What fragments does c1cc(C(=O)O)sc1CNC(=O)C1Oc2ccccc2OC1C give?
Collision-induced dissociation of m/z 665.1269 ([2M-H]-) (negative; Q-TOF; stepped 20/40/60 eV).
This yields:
mzs = [107.0376,108.0216,109.0294,149.0607,153.0375,180.0485,181.0328,192.0661,204.0491,260.0753,288.0701,332.0600]
intensities = [4,36,7,8,6,4,9,3,13,9,35,100]
assignment = ["","C6H4O2-","C6H5O2-","C9H9O2-","","C9H10NOS-","C9H9O2S-","C10H10NO3-","","C14H14NO2S-","C15H14NO3S-","C16H14NO5S-"]
Collision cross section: 245.0
